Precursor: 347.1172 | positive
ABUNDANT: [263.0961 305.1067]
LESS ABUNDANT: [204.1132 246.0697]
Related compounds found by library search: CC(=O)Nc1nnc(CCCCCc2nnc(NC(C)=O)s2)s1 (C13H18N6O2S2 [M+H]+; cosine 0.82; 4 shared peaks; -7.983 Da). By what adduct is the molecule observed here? [M+H]+. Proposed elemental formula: C16H18N4O3S. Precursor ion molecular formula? C16H19N4O3S+. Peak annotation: 305.1067 C14H17N4O2S+, 263.0961 C12H15N4OS+, 246.0697 C12H12N3OS+. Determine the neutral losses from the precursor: C2H2O (ketene) to 305.1067. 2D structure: c1c(C)cc2c(c1C)N(C)C(=O)C21SC(NC(C)=O)=NN1C(C)=O. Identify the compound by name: N-(4-acetyl-1',5',7'-trimethyl-2'-oxospiro[1,3,4-thiadiazole-5,3'-indole]-2-yl)acetamide. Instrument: Orbitrap ID-X. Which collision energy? 15% (normalized).
